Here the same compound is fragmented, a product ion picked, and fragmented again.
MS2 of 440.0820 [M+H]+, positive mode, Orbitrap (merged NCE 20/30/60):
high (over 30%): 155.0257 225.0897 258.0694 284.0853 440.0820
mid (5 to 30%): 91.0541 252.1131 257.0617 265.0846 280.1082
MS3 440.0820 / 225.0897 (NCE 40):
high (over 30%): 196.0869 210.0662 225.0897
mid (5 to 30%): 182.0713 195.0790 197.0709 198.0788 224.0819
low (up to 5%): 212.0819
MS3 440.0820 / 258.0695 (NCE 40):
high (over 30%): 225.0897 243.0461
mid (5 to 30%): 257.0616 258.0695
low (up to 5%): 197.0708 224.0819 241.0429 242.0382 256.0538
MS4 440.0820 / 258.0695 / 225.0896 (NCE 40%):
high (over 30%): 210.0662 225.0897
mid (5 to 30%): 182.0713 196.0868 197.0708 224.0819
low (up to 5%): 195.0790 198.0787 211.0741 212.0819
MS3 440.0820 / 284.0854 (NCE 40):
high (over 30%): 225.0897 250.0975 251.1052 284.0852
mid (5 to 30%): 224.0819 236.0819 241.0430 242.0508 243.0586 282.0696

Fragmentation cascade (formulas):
C22H19ClN3O3S+, minus C9H8ClO2S gives C13H11N3O+
C22H19ClN3O3S+, minus C9H7ClO2 gives C13H12N3OS+, minus HS gives C13H11N3O+
C22H19ClN3O3S+, minus C7H5ClO2 gives C15H14N3OS+
- Candidate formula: C22H18ClN3O3S
- Elucidated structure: CC(Oc1cccc(Cl)c1)C(=O)Nc1ccc2c(c1)Sc1ncccc1C(=O)N2C
